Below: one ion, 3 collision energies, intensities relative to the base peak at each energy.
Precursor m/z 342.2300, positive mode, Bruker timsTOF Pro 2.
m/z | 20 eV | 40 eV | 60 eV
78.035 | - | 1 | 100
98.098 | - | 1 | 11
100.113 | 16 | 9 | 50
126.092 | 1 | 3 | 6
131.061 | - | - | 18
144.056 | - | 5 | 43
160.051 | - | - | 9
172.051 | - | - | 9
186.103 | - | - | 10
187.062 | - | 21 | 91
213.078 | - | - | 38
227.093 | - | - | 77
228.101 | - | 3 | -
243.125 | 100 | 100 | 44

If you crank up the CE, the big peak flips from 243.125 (C13H15N4O+) to 78.035 (C5H4N+).
Adduct: [M+H]+
Fragment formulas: 243.125 C13H15N4O+, 227.093 C12H11N4O+, 213.078 C11H9N4O+, 187.062 C9H7N4O+, 144.056 C8H6N3+, 100.113 C6H14N+, 98.098 C6H12N+, 78.035 C5H4N+
Chemical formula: C19H27N5O
Report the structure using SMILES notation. CC1CCCCN1C(=O)Nc1cc(C(C)(C)C)nn1-c1ccccn1
Compound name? N-[3-tert-butyl-1-(pyridin-2-yl)-1H-pyrazol-5-yl]-2-methylpiperidine-1-carboxamide
